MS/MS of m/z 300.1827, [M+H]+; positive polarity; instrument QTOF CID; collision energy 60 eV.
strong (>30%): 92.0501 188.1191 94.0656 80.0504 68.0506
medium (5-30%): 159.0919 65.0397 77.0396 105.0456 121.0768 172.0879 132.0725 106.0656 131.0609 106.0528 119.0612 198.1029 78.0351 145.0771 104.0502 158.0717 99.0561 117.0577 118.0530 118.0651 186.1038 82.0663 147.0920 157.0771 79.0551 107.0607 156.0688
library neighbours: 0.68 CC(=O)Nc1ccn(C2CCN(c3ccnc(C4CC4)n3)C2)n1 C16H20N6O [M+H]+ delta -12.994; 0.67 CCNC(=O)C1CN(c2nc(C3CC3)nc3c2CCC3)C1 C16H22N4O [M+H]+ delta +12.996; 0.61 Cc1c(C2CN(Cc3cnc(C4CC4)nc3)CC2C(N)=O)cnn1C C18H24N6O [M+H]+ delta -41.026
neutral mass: 299.1746
formula: C16H21N5O
precursor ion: C16H22N5O+
fragments: 188.1191 C11H14N3+; 94.0656 C6H8N+; 92.0501 C6H6N+
smiles: O=C1NCCN1C1CN(c2cc(C3CC3)nc(C3CC3)n2)C1
